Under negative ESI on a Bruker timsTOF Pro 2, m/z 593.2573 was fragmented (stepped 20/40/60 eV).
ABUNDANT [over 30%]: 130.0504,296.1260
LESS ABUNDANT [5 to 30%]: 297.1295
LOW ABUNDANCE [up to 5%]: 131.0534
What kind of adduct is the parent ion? [2M-H]-. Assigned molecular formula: C13H19N3O5. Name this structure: 4-[(5-tert-butyl-1,2-oxazol-3-yl)carbamoyl]morpholine-2-carboxylic acid. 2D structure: CC(C)(C)c1cc(NC(=O)N2CCOC(C(=O)O)C2)no1.
